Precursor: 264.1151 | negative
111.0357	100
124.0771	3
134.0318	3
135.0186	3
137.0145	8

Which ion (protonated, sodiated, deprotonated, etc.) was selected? [M-H]-. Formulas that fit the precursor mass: C13H16FN3O2 (-1.1 ppm), C11H21FNO3P (-7.3 ppm), C11H15F4N3 (+8.2 ppm), C13H19N3OS (-9.5 ppm); 13 CHNOPSFCl formulas within 10 ppm. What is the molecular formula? C13H16FN3O2. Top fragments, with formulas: 124.0771 C7H10NO-; 111.0357 C5H4FN2-. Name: 3-cyclopropyl-N-(3-fluoropyridin-4-yl)morpholine-4-carboxamide. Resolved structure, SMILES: O=C(Nc1ccncc1F)N1CCOCC1C1CC1. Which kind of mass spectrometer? Bruker timsTOF Pro 2. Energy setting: 40 eV. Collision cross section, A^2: 172.2.
